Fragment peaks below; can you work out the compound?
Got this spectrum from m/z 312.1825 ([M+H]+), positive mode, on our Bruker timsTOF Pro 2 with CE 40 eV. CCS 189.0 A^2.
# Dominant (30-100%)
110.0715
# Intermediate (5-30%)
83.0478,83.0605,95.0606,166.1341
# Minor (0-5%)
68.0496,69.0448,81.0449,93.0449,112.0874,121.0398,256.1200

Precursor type [M+H]+; M(neutral) = 312.1825 - 1.0073 = 311.1752 Da.
Taking C17H21N5O from the 21 candidates at 10 ppm (+2.0 ppm error, RDBE 10).
What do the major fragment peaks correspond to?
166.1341 C9H16N3+, loss of C8H6N2O
110.0715 C5H8N3+, loss of C12H14N2O
95.0606 C5H7N2+, loss of C12H15N3O
Substructure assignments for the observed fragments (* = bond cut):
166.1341 *C(C)Nc1cnn(C(C)(C)C)c1
110.0715 *C(C)Nc1cnn(*)c1
Conclusion: 2-[(1-tert-butyl-1H-pyrazol-4-yl)amino]-N-(3-cyanophenyl)propanamide, C17H21N5O, CC(Nc1cnn(C(C)(C)C)c1)C(=O)Nc1cccc(C#N)c1.
